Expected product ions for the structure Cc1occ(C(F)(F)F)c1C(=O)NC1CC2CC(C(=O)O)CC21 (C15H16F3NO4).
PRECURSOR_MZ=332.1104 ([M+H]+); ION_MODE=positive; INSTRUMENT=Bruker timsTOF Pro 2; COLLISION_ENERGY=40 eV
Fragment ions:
93.0704, 100 C7H9+; 177.0171, 65; 134.0245, 59; 91.0547, 50 C7H7+; 77.0394, 35; 174.0370, 26; 154.0306, 15; 95.0864, 6 C7H11+; 121.0653, 3 C8H9O+; 111.0804, 3 C7H11O+
CCS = 169.0
